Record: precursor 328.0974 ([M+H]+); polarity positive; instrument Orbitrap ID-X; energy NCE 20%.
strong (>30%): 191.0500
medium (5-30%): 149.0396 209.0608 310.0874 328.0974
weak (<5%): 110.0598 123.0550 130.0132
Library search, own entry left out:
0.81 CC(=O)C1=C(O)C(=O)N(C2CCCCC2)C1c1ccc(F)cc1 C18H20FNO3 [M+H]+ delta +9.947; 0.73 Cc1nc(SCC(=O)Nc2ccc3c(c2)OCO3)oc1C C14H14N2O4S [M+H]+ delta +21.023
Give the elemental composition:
C18H14FNO4
What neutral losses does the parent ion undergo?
H2O (water) to 310.0874
In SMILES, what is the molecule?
CC(=O)C1=C(O)C(=O)N(c2ccc(O)cc2)C1c1cccc(F)c1
